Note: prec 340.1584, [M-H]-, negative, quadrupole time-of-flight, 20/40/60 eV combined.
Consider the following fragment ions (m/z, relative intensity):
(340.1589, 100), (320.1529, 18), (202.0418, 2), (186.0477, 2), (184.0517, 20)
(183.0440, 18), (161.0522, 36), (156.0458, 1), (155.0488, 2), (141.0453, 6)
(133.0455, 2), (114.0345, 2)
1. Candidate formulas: C12H28ClN5O2S (+1.3 ppm), C18H20FN5O (+1.4 ppm), C10H21F6N5O (+1.9 ppm), C17H25ClFN3O (-3.9 ppm); 38 CHNOPSFCl formulas within 10 ppm
2. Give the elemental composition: C18H20FN5O
3. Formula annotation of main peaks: 320.1529 C18H18N5O-; 184.0517 C10H6N3O-; 183.0440 C10H5N3O-; 161.0522 C9H6FN2-; 141.0453 C9H5N2-
4. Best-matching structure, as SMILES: CCn1nc(C)c(CNC(=O)c2c[nH]nc2-c2ccccc2F)c1C
